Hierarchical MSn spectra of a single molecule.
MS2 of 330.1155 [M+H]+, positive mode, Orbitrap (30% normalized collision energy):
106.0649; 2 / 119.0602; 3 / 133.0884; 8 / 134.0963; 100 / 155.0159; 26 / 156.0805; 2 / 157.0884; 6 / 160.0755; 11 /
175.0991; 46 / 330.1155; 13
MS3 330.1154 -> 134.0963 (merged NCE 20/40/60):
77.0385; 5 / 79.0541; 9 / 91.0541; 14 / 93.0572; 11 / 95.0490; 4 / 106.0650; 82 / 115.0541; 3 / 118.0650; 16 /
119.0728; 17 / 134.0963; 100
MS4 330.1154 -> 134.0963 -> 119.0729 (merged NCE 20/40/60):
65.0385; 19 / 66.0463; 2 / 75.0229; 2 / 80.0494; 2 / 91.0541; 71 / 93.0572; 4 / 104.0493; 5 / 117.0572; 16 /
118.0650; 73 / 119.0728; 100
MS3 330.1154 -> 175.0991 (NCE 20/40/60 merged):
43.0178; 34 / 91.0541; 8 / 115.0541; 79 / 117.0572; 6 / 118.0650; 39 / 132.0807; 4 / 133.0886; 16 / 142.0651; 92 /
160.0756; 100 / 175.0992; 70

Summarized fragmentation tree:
C18H20NO3S+ -(C9H8O3S)-> C9H12N+ -(CH3)-> C8H9N+
C18H20NO3S+ -(C7H7O2S)-> C11H13NO+
- Chemical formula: C18H19NO3S
- Resolved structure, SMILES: C(=O)(CS(=O)(=O)c1ccc(C)cc1)N1c2ccccc2CC1C
